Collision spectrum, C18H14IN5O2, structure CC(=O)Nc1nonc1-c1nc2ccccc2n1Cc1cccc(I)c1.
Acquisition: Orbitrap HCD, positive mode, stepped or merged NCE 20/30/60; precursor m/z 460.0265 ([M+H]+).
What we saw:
**over 30%** 90.0460 [C7H6+],216.9507 [C7H6I+]
**5 to 30%** 418.0163 [C16H13IN5O+],460.0268 [C18H15IN5O2+]
**up to 5%** 78.0460 [C6H6+],89.0382 [C7H5+],248.0818,249.0896
